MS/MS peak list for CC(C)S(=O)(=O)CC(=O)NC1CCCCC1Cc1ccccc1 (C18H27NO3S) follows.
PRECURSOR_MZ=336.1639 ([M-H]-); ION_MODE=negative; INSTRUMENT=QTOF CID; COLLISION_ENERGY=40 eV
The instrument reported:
| m/z | rel. int. |
|---|---|
| 78.9867 | 100 |
| 230.1549 | 36 |
| 121.0337 | 23 |
| 63.9631 | 18 |
Collision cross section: 185.0
